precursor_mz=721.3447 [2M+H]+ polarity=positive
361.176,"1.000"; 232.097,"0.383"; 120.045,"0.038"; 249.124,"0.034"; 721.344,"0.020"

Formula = C19H24N2O5
Fragments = 361.176 C19H25N2O5+; 249.124 C13H17N2O3+; 232.097 C13H14NO3+; 120.045 C7H6NO+
Groups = carboxylic acid, amide, benzene ring, piperidine
Smiles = O=C(O)C1CCN(C(=O)c2ccc(NC(=O)C3CCCOC3)cc2)CC1
Instrument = Bruker timsTOF Pro 2
Collision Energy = 20/40/60 eV combined
Ccs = 261.0
